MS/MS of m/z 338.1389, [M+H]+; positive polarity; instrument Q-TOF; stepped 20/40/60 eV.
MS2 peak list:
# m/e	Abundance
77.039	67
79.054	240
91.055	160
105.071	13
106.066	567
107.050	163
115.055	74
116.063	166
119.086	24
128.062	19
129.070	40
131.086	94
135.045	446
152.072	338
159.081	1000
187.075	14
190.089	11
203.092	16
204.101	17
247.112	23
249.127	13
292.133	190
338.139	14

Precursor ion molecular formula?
C20H20NO4+
Precursor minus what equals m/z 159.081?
C9H9NO3
Signature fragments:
91.055 = benzyl/tropylium; 77.039 = phenyl
Anyone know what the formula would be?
C20H19NO4
Assigned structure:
Cc1ccc2c(CC(=O)NC(C(=O)O)c3ccccc3)coc2c1C
